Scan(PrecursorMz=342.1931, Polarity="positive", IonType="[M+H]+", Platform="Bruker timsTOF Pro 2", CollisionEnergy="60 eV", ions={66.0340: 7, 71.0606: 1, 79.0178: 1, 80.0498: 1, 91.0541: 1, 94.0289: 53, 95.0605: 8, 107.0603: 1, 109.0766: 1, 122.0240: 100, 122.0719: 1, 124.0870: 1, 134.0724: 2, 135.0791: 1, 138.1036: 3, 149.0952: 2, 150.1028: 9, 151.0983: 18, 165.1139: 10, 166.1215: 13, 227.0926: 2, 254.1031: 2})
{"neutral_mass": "341.1852", "precursor_ion": "C18H24N5O2+", "formula": "C18H23N5O2", "smiles": "Cc1cc(CNC(=O)c2ccc(OCC3CC3)nc2)nc(N(C)C)n1"}
